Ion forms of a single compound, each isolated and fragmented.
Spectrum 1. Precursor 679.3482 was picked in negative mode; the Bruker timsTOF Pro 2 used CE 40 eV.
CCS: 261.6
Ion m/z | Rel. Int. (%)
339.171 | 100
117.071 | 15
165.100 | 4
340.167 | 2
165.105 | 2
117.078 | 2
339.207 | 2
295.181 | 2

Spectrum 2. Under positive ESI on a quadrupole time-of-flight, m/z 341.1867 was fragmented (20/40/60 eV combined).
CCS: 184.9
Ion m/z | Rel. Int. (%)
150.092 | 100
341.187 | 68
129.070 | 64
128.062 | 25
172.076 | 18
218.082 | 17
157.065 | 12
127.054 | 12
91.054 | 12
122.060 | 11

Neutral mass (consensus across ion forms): 340.1777 from 679.3482 as [2M-H]-; 340.1794 from 341.1867 as [M+H]+
{"formula": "C20H24N2O3", "fragments": "from the [2M-H]- precursor, 339.171 C20H23N2O3-, 117.071 C9H9-", "smiles": "CCn1c(C)cc(C(=O)N2CC(C(=O)O)C(c3ccccc3)C2)c1C"}
